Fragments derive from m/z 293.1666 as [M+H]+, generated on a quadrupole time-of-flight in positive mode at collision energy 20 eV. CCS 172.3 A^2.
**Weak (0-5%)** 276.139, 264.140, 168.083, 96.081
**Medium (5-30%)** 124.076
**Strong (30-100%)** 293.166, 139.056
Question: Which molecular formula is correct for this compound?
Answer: C16H21FN2O2
Question: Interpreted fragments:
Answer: 264.140 C15H19FNO2+, 139.056 C8H8FO+, 124.076 C7H10NO+
Question: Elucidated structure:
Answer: COc1ccc(CN(C)C(=O)C2CC3CNCC32)cc1F
